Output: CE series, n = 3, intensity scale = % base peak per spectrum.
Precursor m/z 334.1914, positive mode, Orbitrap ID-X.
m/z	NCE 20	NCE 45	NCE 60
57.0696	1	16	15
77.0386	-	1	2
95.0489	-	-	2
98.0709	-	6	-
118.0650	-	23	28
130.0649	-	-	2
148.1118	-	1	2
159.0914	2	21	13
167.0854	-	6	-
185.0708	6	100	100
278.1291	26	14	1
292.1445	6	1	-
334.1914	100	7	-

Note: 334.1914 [C21H24N3O+] is the top peak at low CE, replaced by 185.0708 [C11H9N2O+] once the energy is high.
{"adduct": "[M+H]+", "formula": "C21H23N3O", "smiles": "Cc1c(C(=O)Nc2ccc(C(C)(C)C)cc2)cnn1-c1ccccc1"}
